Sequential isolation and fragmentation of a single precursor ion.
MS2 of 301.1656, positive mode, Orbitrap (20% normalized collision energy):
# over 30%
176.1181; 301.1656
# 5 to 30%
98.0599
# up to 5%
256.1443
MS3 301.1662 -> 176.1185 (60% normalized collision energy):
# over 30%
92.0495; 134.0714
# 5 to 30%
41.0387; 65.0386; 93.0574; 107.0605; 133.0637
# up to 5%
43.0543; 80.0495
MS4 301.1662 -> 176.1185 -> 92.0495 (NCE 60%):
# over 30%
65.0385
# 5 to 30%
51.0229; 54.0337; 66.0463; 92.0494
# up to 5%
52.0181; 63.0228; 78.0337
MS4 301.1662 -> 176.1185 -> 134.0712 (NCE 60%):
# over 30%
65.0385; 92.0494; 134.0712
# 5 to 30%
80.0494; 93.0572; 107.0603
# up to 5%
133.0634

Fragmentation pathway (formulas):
C16H21N4O2+ -(C6H7NO2)-> C10H14N3+ -(C4H8N2)-> C6H6N+
C16H21N4O2+ -(C6H7NO2)-> C10H14N3+ -(C3H6)-> C7H8N3+
1. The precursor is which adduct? [M+H]+
2. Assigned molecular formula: C16H20N4O2
3. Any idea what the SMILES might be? O=C1CCCC(C(=O)Nc2nc3ccccc3n2CCC)N1
